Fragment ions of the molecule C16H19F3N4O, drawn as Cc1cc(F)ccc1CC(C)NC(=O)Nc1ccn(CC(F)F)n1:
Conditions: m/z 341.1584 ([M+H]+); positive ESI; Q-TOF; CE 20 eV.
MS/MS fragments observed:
123.061 (39) | 148.069 (4) | 151.092 (100) | 168.119 (5) | 174.048 (27)
191.075 (78) | 341.159 (86)
